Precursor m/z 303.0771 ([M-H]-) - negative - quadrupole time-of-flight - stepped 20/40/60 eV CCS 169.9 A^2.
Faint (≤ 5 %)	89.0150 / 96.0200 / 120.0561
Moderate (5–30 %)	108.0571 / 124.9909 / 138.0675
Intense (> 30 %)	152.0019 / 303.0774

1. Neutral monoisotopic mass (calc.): 304.0839
2. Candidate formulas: C13H13ClN6O (+1.4 ppm), C10H13FN4O6 (+8.1 ppm), C16H9FN6 (-9.5 ppm), C10H17ClN6OS (-9.6 ppm), C11H20F3O2PS (-9.9 ppm); 62 CHNOPSFCl formulas within 10 ppm
3. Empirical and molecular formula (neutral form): C13H13ClN6O
4. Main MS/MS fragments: 152.0019 C6H3ClN3-, 138.0675 C6H8N3O-, 124.9909 C5H2ClN2-, 120.0561 C6H6N3-, 108.0571 C5H6N3-
5. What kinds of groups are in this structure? nitrile, pyridine, aryl chloride
6. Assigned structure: N#Cc1nc(NCC2CCOC2c2ncn[nH]2)ccc1Cl
